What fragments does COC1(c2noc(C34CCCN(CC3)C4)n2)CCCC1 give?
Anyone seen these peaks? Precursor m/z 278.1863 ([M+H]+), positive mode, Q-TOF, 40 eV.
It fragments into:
               m/z  RelativeIntensity         annotation
--------------------------------------------------------
           180.114                100          C9H14N3O+
           151.087                  6          C8H11N2O+
           138.092                  3
           110.097                 33            C7H12N+
           108.081                  4            C7H10N+
            99.081                 11            C6H11O+
            82.066                  2             C5H8N+
            81.071                  2              C6H9+
            67.055                  3              C5H7+
